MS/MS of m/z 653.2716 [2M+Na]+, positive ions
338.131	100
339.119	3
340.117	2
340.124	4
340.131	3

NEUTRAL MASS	315.1405
FORMULA	C17H21N3OS
FRAGMENTS	338.131 C17H21N3NaOS+
INSTRUMENT	Bruker timsTOF Pro 2
COLLISION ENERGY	60 eV
CCS	258.4
